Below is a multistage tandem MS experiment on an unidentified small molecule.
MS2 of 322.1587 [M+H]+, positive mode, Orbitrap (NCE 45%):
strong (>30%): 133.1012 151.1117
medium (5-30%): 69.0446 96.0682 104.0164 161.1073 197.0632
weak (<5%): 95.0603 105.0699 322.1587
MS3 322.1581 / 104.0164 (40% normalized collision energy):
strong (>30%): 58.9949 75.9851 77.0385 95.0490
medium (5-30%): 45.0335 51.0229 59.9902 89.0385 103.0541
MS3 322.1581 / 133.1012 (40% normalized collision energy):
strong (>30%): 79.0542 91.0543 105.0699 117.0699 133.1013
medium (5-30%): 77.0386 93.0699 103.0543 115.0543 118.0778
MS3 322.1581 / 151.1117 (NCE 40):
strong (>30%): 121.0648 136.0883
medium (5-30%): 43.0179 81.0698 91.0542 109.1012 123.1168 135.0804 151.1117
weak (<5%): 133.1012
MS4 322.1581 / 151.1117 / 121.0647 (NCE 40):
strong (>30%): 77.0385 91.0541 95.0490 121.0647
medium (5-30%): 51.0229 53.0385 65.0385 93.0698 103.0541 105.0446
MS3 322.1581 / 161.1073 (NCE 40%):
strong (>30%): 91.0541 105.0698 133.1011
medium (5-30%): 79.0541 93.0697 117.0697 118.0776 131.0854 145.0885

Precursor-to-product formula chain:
C16H24N3O2S+, minus C13H18N2O gives C3H6NOS+
C16H24N3O2S+, minus C6H11N3O2S gives C10H13+
Molecular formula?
C16H23N3O2S
Suggested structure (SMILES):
n1(CCCNS(=O)(=O)c2c(C)c(C)cc(C)c2C)ccnc1
